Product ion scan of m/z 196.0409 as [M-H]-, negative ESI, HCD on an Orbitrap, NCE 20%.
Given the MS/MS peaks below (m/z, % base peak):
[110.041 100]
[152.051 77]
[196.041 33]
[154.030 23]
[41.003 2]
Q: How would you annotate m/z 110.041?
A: C6H5FN-
Q: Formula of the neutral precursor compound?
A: C9H8FNO3
Q: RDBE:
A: 6
Q: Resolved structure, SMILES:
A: c1(C(=O)O)ccc(F)cc1NC(C)=O
Q: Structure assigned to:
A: 2-Acetamido-4-fluorobenzoic acid
